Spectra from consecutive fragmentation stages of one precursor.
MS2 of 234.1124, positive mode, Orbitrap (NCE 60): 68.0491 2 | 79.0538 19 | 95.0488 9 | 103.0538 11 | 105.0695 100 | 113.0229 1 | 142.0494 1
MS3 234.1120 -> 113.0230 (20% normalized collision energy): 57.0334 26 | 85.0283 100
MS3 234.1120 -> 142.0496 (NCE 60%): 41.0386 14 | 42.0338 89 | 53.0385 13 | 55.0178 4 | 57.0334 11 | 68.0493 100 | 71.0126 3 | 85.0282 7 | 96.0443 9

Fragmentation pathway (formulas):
C13H16NO3+ -(C8H11N)-> C5H5O3+
C13H16NO3+ -(C7H8)-> C6H8NO3+
Ionization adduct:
[M+H]+
Formula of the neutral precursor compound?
C13H15NO3
Report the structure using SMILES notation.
Cc1ccc(CN2CC(C(=O)O)CC2=O)cc1
